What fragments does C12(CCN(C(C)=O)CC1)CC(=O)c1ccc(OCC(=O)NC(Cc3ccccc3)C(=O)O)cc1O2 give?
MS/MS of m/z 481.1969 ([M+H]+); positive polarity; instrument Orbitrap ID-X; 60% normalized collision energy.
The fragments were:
strong (>30%): 120.0803 [C8H10N+] 132.0803 [C9H10N+] 137.0229 [C7H5O3+]
medium (5-30%): 105.0694 [C8H9+] 124.0752 [C7H10NO+] 140.1065 [C8H14NO+] 149.0231 [C8H5O3+] 167.0334 177.0176 [C9H5O4+] 217.0856 [C13H13O3+] 296.0913 [C17H14NO4+]
weak (<5%): 91.0538 [C7H7+] 96.0803 [C6H10N+] 118.0648 [C8H8N+] 123.0435 [C7H7O2+] 130.0648 [C9H8N+]
